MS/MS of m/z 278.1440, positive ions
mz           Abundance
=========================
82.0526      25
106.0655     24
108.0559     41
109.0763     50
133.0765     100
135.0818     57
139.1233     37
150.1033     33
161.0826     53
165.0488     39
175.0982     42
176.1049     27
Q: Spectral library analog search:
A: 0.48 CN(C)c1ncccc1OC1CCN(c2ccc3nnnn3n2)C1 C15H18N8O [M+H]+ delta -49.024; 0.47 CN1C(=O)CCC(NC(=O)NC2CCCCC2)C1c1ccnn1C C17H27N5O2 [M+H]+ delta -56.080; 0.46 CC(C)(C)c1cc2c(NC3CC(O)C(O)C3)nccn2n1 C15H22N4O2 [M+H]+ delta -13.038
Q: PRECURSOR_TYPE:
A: [M+H]+
Q: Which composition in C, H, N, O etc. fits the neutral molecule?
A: C13H19N5S
Q: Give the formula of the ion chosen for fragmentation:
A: C13H20N5S+
Q: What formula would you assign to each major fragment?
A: 165.0488 C8H9N2S+; 133.0765 C8H9N2+
Q: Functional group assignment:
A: pyrimidine
Q: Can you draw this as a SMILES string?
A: CCc1nnc(Sc2cc(C)nc(C(C)(C)C)n2)[nH]1
Q: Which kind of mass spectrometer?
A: Bruker timsTOF Pro 2
Q: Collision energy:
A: 60 eV
Q: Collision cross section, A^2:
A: 171.4
